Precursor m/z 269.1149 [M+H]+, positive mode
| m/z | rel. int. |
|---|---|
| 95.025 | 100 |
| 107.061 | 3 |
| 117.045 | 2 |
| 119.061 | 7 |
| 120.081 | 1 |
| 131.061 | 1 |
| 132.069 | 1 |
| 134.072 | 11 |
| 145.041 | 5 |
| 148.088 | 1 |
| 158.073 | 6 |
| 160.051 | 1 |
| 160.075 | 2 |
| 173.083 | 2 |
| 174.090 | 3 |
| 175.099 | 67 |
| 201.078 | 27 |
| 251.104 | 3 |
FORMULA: C13H12N6O
RDBE: 11
GROUPS: amide, benzene ring, pyrazole
NAME: N-[4-(1-methyl-1H-1,2,4-triazol-3-yl)phenyl]-1H-pyrazole-3-carboxamide
SMILES: c1c[nH]nc1C(=O)Nc1ccc(-c2ncn(C)n2)cc1
INSTRUMENT: Bruker timsTOF Pro 2
COLLISION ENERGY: 40 eV
CCS: 167.0
